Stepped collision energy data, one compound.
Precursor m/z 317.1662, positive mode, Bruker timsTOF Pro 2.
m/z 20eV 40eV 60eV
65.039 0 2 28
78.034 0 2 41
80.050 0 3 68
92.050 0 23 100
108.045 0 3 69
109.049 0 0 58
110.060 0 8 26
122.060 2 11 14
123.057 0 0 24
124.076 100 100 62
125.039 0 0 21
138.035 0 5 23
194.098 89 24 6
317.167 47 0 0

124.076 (C7H10NO+) rules the low-energy spectrum, and 92.050 (C6H6N+) rules the high-energy one.
{"adduct": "[M+H]+", "formula": "C18H21FN2O2", "smiles": "c1(F)ccc2c(c1)OC(C)(C)CC2NCc1ccc(OC)nc1", "name": "7-fluoro-N-[(6-methoxypyridin-3-yl)methyl]-2,2-dimethyl-3,4-dihydro-2H-1-benzopyran-4-amine"}
